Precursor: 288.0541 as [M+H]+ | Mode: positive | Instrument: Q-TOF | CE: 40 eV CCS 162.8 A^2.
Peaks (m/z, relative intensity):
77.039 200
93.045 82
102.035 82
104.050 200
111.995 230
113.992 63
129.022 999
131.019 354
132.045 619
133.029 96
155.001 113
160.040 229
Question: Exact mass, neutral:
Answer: 287.0462
Question: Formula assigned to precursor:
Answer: C14H11ClN3O2+
Question: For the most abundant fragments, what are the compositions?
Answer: 160.040 C9H6NO2+; 132.045 C8H6NO+; 129.022 C5H6ClN2+; 111.995 C5H3ClN+; 77.039 C6H5+
Question: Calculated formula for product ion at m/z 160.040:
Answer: C9H6NO2+
Question: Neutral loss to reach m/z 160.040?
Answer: C5H5ClN2
Question: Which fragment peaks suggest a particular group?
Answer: 77.039 = phenyl
Question: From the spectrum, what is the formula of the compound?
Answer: C14H10ClN3O2
Question: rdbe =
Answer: 11
Question: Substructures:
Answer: amide; benzene ring; pyridine; aryl chloride
Question: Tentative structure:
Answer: O=C(Cc1noc2ccccc12)Nc1ccc(Cl)cn1
